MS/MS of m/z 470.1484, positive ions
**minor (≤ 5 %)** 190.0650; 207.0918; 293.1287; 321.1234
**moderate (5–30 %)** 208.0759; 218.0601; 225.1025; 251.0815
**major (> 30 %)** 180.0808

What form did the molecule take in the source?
[M+H]+
Molecular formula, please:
C22H20F5N3O3
Give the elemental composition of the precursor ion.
C22H21F5N3O3+
What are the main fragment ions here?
251.0815 C15H11N2O2+, 208.0759 C14H10NO+, 180.0808 C13H10N+
Class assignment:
Benzazepines / Dibenzazepines
Proposed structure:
CC(C)(C(=O)NCC(F)(F)C(F)(F)F)C(=O)NC1C(=O)Nc2ccccc2-c2ccccc21
Instrument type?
Orbitrap ID-X
CE:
NCE 30%
